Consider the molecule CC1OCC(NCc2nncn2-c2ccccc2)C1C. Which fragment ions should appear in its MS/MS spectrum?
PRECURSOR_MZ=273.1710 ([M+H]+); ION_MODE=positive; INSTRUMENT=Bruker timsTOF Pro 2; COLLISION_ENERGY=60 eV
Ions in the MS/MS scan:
77.039 (47, C6H5+), 90.047 (2), 91.055 (18), 92.050 (4, C6H6N+), 97.065 (4, C6H9O+), 98.097 (3, C6H12N+), 104.050 (17), 117.059 (6), 119.061 (10), 146.072 (100, C8H8N3+)
CCS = 162.2
